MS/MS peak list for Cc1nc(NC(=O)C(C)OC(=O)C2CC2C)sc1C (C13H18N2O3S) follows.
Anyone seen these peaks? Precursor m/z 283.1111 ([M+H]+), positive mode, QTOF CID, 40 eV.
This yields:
155.0643 | 1.00
83.0497 | 0.26
129.0489 | 0.18
87.0268 | 0.08
128.0533 | 0.07
201.0704 | 0.02
CCS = 166.9
